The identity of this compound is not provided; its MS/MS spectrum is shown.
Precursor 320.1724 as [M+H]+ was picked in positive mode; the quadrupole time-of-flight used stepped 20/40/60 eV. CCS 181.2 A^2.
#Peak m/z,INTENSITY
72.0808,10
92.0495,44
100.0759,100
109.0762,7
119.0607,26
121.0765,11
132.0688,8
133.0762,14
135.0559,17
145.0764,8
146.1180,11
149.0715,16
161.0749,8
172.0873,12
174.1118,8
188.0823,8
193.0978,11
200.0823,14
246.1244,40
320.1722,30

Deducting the [M+H]+ adduct from the precursor gives 320.1724 - 1.0073 = 319.1651 Da.
Searched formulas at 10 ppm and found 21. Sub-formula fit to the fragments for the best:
C15H21N5O3 +2.1 ppm, 98%
C9H22N9O2P +5.4 ppm, 96%
C13H20F3N5O +9.8 ppm, 79%
C15H21N5O3 was retained as the molecular formula: +2.1 ppm, RDBE 8, best fragment agreement.
Going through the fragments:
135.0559 C7H7N2O+, loss of C8H15N3O2
119.0607 C7H7N2+, loss of C8H15N3O3
109.0762 C6H9N2+, loss of C9H13N3O3
92.0495 C6H6N+, loss of C9H16N4O3
Best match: C(=O)(Nc1cc(C)ccn1)c1cn(CC(OCC)OCC)nn1 [C15H21N5O3]
